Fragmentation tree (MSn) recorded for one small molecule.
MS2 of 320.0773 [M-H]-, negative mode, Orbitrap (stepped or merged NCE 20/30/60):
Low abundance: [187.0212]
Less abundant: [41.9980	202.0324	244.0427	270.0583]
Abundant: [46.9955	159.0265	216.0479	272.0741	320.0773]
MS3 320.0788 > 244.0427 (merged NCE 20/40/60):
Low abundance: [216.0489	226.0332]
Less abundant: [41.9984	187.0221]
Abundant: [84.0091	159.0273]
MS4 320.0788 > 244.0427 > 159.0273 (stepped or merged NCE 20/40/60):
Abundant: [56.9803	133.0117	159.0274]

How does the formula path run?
C16H18NO2S2- -(C3H8S)-> C13H10NO2S- -(C3H3NO2)-> C10H7S-
formula: C16H19NO2S2
name: N-[2-hydroxy-4-(methylsulfanyl)butyl]-4-(thiophen-3-yl)benzamide
smiles: OC(CCSC)CNC(=O)c1ccc(-c2ccsc2)cc1
